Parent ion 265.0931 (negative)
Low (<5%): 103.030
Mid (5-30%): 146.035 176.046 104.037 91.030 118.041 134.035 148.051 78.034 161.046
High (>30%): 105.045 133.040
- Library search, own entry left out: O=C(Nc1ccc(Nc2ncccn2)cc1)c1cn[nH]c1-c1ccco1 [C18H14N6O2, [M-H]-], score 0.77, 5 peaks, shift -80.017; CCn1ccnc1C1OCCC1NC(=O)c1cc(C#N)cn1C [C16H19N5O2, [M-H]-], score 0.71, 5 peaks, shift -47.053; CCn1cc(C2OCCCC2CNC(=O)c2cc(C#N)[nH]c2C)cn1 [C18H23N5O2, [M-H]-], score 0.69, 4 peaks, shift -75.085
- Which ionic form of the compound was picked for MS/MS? [M-H]-
- Which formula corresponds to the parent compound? C11H14N4O4
- Assign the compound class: Pyrrolopyrimidines
- Assigned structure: O=c1nc[nH]c2c(C3NC(CO)C(O)C3O)c[nH]c12
- Compound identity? Forodesine
- Instrument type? Orbitrap ID-X
- CE: NCE 60
